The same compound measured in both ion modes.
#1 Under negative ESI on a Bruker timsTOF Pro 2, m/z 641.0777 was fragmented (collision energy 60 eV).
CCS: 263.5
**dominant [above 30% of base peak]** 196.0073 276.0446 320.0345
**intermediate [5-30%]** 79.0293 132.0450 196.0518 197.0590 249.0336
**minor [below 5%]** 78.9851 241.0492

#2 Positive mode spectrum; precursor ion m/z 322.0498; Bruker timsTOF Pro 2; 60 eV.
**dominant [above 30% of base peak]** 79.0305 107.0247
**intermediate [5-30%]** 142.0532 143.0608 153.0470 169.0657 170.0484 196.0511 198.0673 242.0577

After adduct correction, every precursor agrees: 321.0425 from 641.0777 as [2M-H]-, 321.0425 from 322.0498 as [M+H]+.
Q: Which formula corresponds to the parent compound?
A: C13H11N3O5S
Q: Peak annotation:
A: from the [2M-H]- precursor, 320.0345 C13H10N3O5S-, 276.0446 C12H10N3O3S-, 196.0518 C11H6N3O-, 196.0073 C8H6NO3S-, 79.0293 C4H3N2-
Q: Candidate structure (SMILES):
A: CS(=O)(=O)c1cc(NC(=O)c2cncnc2)cc(C(=O)O)c1
